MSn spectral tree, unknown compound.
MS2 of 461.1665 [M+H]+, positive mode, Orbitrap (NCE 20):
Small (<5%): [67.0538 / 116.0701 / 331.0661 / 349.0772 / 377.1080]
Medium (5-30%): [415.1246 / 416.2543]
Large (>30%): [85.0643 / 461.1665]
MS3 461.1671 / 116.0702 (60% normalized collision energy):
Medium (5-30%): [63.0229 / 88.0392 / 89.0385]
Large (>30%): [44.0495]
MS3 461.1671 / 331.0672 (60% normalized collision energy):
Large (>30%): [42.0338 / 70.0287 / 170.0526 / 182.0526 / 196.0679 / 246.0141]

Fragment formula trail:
C19H27F2N4O5S+, minus C14H17F2N3O3S gives C5H10NO2+
C19H27F2N4O5S+, minus C7H14O2 gives C12H13F2N4O3S+
Question: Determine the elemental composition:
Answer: C19H26F2N4O5S
Question: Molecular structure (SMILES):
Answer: CCOC(=O)N1CCN(c2nc(F)c3c(c2F)S(=O)(=O)CCN3CC2CCCO2)CC1
